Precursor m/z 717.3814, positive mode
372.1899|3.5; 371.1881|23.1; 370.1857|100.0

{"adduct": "[2M+Na]+", "formula": "C17H25N5O3", "fragments": "370.1857 C17H25N5NaO3+", "instrument": "Bruker timsTOF Pro 2", "collision_energy": "stepped 20/40/60 eV", "ccs": "275.1"}
